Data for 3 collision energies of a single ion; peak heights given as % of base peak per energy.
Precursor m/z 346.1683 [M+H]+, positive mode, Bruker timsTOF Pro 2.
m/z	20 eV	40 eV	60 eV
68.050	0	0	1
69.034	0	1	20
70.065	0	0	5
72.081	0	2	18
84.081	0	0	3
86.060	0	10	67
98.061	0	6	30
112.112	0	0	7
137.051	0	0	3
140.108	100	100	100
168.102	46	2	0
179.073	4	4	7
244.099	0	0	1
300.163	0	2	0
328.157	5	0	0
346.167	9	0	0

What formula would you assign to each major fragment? 168.102 C9H14NO2+, 140.108 C8H14NO+, 98.061 C5H8NO+, 86.060 C4H8NO+, 72.081 C4H10N+, 69.034 C4H5O+. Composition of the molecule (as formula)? C17H20FN5O2. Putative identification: N-[3-(2-fluorophenyl)-1H-1,2,4-triazol-5-yl]-3-methyl-2-(2-oxopyrrolidin-1-yl)butanamide. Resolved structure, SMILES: c1cccc(F)c1-c1n[nH]c(NC(=O)C(C(C)C)N2CCCC2=O)n1.
